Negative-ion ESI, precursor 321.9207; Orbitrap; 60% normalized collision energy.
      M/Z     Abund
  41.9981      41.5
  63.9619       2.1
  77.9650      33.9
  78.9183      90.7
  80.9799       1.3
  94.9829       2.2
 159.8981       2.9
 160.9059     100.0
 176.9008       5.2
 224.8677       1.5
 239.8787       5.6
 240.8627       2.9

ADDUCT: [M-H]-
FORMULA: C9H10BrNO3S2
SMILES: CC1(C(=O)NS(=O)(=O)c2cc(Br)cs2)CC1
